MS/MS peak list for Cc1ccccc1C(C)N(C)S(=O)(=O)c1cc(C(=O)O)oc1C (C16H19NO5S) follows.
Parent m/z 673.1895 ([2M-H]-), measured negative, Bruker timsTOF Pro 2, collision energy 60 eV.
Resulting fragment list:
- 30-100%: 292.101 [C15H18NO3S-]
- 5-30%: 80.025 [C5H4O-], 143.988 [C5H4O3S-], 174.022 [C6H8NO3S-]
- 0-5%: 81.034 [C5H5O-]
